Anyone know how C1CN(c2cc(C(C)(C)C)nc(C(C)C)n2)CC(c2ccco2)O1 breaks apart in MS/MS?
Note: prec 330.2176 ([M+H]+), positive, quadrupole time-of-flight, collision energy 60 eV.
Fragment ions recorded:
strong (>30%): 190.134 204.150 314.187
medium (5-30%): 148.091 176.119 191.142 192.151 206.166 218.166 298.156 299.163 300.172
weak (<5%): 188.119 189.128
